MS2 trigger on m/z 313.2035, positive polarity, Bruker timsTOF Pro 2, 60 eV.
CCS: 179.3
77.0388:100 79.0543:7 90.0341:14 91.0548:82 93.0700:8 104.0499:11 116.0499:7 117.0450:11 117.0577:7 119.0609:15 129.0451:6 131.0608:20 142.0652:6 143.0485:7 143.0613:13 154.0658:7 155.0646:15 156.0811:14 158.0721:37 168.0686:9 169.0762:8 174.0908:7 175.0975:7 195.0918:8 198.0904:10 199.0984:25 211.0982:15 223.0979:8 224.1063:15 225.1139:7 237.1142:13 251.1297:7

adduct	[M+H]+
formula	C18H24N4O
fragments	237.1142 C14H13N4+, 211.0982 C12H11N4+, 199.0984 C11H11N4+, 158.0721 C9H8N3+, 156.0811 C11H10N+, 91.0548 C7H7+, 90.0341 C6H4N+, 77.0388 C6H5+
diagnostic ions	77.0388 = phenyl
smiles	CCOC1CC(Nc2cccc(-c3ncn(C)n3)c2)C12CCC2
